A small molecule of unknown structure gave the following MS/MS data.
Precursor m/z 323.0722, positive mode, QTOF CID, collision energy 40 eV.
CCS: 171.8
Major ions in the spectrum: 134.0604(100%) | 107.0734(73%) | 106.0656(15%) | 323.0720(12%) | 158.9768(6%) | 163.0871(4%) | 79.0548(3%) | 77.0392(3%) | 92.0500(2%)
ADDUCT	[M+H]+
FRAGMENTS	163.0871 C9H11N2O+, 158.9768 C7H5Cl2+, 134.0604 C8H8NO+, 107.0734 C7H9N+, 106.0656 C7H8N+
DIAGNOSTIC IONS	77.0392 = phenyl
FORMULA	C16H16Cl2N2O
GROUPS	amide; benzene ring; pyridine; aryl chloride
SMILES	c1(Cl)ccc(CN(C)C(=O)Cc2ccc(C)nc2)cc1Cl
